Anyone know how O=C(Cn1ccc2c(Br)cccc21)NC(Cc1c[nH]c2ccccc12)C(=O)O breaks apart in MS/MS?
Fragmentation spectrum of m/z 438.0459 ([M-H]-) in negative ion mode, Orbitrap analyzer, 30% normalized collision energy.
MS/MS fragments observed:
- (41.998 17) CNO-
- (74.024 6) C2H4NO2-
- (78.918 22) Br-
- (116.050 8) C8H6N-
- (159.091 14) C10H11N2-
- (193.959 45) C8H5BrN-
- (203.081 100) C11H11N2O2-
- (207.975 9) C9H7BrN-
- (233.954 6) C10H5BrNO-
- (250.981 19) C10H8BrN2O-
- (264.996 7) C11H10BrN2O-
- (308.986 17) C12H10BrN2O3-
